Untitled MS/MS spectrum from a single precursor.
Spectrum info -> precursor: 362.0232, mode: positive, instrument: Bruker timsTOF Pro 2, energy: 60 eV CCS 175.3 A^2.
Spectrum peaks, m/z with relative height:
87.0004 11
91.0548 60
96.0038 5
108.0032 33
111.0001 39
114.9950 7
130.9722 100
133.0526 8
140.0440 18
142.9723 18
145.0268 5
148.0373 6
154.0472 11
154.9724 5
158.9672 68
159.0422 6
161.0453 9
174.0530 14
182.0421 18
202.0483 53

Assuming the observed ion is [M+H]+, M is 362.0232 - 1.0073 = 361.0159 Da.
Tolerance 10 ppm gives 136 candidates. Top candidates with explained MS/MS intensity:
C11H7N9O2S2 -1.4 ppm, 100%
C15H11ClF3NO2S +2.2 ppm, 100%
C10H11N5O6S2 +2.4 ppm, 100%
NOTE: C15H11ClF3NO2S and C11H7N9O2S2 tie on coverage -> reporting C15H11ClF3NO2S (+2.2 ppm, RDBE 9)
The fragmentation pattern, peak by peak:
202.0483 C9H7F3NO+, loss of C6H5ClOS
174.0530 C8H7F3N+, loss of C7H5ClO2S
133.0526 C8H7NO+, loss of C7H5ClF3OS
130.9722 C5H4ClS+, loss of C10H8F3NO2
111.0001 C6H4Cl+, loss of C9H8F3NO2S
Fragment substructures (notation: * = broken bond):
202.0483 *CC(=O)Nc1ccc(C(F)(F)F)cc1
133.0526 *CC(=O)Nc1ccc(*)cc1
111.0001 *c1ccc(Cl)cc1
Assigned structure c1(C(F)(F)F)ccc(NC(=O)CS(=O)c2ccc(Cl)cc2)cc1; molecular formula C15H11ClF3NO2S.
